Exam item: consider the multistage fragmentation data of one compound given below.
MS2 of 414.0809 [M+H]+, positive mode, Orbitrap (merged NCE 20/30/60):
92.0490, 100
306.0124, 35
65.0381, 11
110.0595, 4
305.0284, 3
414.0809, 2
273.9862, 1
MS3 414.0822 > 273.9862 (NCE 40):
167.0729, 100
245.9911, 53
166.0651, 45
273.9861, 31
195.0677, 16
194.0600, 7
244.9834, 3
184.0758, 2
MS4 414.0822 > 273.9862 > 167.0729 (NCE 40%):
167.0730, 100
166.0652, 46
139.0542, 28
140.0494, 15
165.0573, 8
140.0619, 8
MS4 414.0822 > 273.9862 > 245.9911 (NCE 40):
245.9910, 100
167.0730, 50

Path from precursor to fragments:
C20H21BrN3O2+ -(C7H12N2O)-> C13H9BrNO+ -(CBrO)-> C12H9N+
C20H21BrN3O2+ -(C7H12N2O)-> C13H9BrNO+ -(CO)-> C12H9BrN+
Formula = C20H20BrN3O2
Smiles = COc1cc(CNCc2ccccn2)cc(Br)c1OCc1cccnc1
Name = N-[3-bromo-5-methoxy-4-(3-pyridinylmethoxy)benzyl]-N-(2-pyridinylmethyl)amine
